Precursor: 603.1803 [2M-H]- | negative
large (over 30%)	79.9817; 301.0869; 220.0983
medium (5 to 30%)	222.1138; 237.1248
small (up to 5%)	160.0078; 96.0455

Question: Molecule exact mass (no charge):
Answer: 302.0936
Question: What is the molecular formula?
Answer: C12H18N2O5S
Question: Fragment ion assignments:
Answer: 222.1138 C12H16NO3-, 220.0983 C12H14NO3-, 160.0078 C5H6NO3S-, 79.9817 H2NO2S-
Question: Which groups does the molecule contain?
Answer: amide; sulfonamide; furan
Question: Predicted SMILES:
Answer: Cc1oc(S(N)(=O)=O)cc1C(=O)NC1(C)CCCOC1
Question: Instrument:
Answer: Bruker timsTOF Pro 2
Question: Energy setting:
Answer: 60 eV
Question: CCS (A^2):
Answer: 226.9
